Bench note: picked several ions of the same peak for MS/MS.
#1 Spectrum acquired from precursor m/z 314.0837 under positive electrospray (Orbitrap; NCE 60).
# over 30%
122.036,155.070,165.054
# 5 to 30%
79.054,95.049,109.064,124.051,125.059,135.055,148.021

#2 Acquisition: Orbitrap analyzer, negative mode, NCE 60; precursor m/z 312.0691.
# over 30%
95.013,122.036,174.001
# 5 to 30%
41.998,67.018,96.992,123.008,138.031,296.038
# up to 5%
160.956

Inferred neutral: 313.0764 from 314.0837 as [M+H]+; 313.0764 from 312.0691 as [M-H]-
{"formula": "C17H15NO3S", "fragments": "from the [M-H]- precursor, 296.038 C16H10NO3S-; 174.001 C9H4NOS-; 122.036 C7H6O2-; 41.998 CNO-", "smiles": "c1cc(NC(=O)c2cc(OC)cc(OC)c2)cc2ccsc12"}
